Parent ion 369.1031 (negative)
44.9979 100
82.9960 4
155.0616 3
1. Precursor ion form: [M+HCOO]-
2. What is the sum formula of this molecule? C17H16N4OS
3. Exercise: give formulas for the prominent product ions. 155.0616 C10H7N2-; 82.9960 C4H3S-
4. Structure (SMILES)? n1cccc(-c2ncccc2CNC(=O)NCc2cccs2)c1
5. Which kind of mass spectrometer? Orbitrap ID-X
6. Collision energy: NCE 60%
